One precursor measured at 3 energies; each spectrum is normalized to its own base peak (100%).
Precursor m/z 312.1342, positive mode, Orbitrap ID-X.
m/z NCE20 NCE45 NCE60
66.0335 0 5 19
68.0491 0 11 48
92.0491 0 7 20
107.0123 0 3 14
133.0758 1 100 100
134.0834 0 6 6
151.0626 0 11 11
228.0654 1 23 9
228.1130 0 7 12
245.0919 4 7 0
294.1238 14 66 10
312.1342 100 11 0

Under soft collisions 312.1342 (C17H18N3O3+) leads; under hard collisions 133.0758 (C8H9N2+) leads.
Which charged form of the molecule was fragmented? [M+H]+. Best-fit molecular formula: C17H17N3O3. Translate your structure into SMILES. Cc1cc(C(=O)Nc2ccc3c(c2)OCCO3)nc(C2CC2)n1. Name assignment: 2-Cyclopropyl-N-(2,3-dihydro-1,4-benzodioxin-6-yl)-6-methylpyrimidine-4-carboxamide.
